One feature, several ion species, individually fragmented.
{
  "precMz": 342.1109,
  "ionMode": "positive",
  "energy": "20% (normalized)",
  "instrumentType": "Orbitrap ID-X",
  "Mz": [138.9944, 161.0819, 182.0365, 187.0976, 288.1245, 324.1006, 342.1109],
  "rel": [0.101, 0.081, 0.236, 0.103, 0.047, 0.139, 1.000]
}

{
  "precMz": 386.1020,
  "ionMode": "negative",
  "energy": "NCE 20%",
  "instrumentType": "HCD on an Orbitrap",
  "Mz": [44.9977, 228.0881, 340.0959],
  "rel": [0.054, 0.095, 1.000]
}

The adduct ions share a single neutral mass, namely 341.1036 from 342.1109 as [M+H]+; 341.1038 from 386.1020 as [M+HCOO]-.
1. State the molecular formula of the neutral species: C17H16ClN5O
2. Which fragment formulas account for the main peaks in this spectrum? from the [M+H]+ precursor, 324.1006 C17H15ClN5+, 187.0976 C10H11N4+, 182.0365 C9H9ClNO+, 161.0819 C8H9N4+, 138.9944 C7H4ClO+
3. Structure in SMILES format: c1ccn(-c2cc(NCCNC(=O)c3ccccc3Cl)ncn2)c1
